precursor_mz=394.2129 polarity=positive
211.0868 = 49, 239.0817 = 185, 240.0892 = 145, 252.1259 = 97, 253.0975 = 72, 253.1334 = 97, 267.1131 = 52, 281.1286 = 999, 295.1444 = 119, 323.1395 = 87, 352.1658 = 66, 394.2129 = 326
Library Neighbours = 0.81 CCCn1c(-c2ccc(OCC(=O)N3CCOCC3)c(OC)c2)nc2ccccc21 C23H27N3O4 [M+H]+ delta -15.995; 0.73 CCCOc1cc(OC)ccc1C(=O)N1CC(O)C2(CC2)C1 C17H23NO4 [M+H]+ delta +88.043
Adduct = [M+H]+
Formula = C23H27N3O3
Neutral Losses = C4H9N (pyrrolidine) to 323.1395
Rdbe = 12
Smiles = CCCn1c(-c2ccc(OCC(=O)N3CCCC3)c(OC)c2)nc2ccccc21
Instrument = Bruker timsTOF Pro 2
Collision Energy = 40 eV
Ccs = 204.4
